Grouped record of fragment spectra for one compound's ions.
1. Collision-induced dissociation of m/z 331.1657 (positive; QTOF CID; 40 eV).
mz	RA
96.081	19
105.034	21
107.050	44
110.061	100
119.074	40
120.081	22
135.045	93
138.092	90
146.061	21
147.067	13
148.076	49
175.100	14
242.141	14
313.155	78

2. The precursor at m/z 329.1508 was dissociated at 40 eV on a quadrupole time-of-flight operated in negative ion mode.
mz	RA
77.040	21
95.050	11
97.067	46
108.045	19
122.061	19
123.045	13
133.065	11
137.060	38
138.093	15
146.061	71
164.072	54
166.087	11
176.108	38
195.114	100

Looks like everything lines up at 330.1584 from 331.1657 as [M+H]+; 330.1581 from 329.1508 as [M-H]- neutral.
{"formula": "C18H22N2O4", "fragments": "from the [M-H]- precursor, 195.114 C10H15N2O2-, 164.072 C9H10NO2-, 146.061 C9H8NO-, 137.060 C8H9O2-, 97.067 C6H9O-", "smiles": "Cc1noc(C)c1CC(C)C(=O)N(C)Cc1ccc(C(=O)O)cc1"}
